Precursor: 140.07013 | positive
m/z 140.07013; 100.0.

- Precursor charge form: [M+H]+
- Elemental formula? C7H9NO2
- Instrument: Orbitrap ID-X
- CE: 20% (normalized)
